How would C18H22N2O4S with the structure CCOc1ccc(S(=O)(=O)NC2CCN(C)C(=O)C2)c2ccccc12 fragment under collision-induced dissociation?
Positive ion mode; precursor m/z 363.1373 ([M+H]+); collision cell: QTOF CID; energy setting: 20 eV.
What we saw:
M/Z	norm. int.	assignment
159.0447	4.2
171.0813	25.8	C12H11O+
187.0762	29.9
235.0428	100.0	C12H11O3S+
363.1379	16.3	C18H23N2O4S+
CCS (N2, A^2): 184.8
